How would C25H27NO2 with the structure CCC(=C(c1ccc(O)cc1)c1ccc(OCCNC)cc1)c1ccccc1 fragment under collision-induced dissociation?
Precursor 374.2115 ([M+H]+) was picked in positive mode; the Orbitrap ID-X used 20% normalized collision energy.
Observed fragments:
58.065 100, 152.107 5, 223.112 6, 374.212 33
